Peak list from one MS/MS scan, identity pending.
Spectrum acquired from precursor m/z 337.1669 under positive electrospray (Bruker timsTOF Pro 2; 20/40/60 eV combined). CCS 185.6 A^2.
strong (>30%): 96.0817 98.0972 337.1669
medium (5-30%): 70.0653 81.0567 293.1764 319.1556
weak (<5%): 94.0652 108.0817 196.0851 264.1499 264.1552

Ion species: [M+H-H2O]+
Composition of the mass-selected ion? C19H21N4O2+
In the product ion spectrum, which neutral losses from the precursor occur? H2O (water) to 319.1556, CO2 (carbon dioxide) to 293.1764
Which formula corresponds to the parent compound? C19H22N4O3
What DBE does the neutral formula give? 11
What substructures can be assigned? carboxylic acid, amide, tertiary amine, aniline nitrogen, benzene ring, pyridine, piperidine
Resolved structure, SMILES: CN1CCC(Nc2ccccc2NC(=O)c2ccc(C(=O)O)nc2)CC1
Known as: 5-({2-[(1-methylpiperidin-4-yl)amino]phenyl}carbamoyl)pyridine-2-carboxylic acid
